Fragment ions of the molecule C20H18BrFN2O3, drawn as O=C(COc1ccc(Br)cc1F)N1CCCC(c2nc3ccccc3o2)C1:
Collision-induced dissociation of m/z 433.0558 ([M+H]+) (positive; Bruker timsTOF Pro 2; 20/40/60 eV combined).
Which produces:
433.0563 100 C20H19BrFN2O3+
186.0917 75 C12H12NO+
146.0606 27
172.0761 24 C11H10NO+
201.1026 23 C12H13N2O+
243.1132 10 C14H15N2O2+
185.0836 8 C12H11NO+
170.0607 7
184.0761 6 C12H10NO+
171.0678 6 C11H9NO+
160.0761 5 C10H10NO+
120.0448 4 C7H6NO+
Ion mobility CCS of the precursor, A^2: 182.7
